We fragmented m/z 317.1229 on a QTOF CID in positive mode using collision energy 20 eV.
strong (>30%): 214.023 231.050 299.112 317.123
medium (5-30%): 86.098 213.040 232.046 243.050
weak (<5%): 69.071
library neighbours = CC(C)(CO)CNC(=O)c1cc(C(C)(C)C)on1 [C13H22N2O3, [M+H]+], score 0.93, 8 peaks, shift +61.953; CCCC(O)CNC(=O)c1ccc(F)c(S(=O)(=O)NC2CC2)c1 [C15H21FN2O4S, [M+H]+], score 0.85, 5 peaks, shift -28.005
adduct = [M+H]+
neutral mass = 316.1147
formula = C13H15F3N4O2
smiles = n1c(C(=O)NC(CO)C(C)C)c2cnccn2c1C(F)(F)F
